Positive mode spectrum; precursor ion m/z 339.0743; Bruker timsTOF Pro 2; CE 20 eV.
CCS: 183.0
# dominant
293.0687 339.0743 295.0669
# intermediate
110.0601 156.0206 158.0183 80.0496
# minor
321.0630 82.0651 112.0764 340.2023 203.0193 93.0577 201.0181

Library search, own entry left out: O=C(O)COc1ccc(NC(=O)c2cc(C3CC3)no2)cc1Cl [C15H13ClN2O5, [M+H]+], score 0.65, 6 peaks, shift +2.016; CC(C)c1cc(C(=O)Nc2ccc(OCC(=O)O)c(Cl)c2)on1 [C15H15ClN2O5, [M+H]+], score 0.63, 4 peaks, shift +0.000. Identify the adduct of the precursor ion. [M+H]+. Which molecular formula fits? C15H15ClN2O5. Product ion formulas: 321.0630 C15H14ClN2O4+, 293.0687 C14H14ClN2O3+, 156.0206 C7H7ClNO+, 112.0764 C6H10NO+, 110.0601 C6H8NO+, 82.0651 C5H8N+, 80.0496 C5H6N+. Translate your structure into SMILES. N#CC1(C(=O)Nc2ccc(OCC(=O)O)c(Cl)c2)CCOCC1. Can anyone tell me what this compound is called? 2-[2-chloro-4-(4-cyanooxane-4-amido)phenoxy]acetic acid.
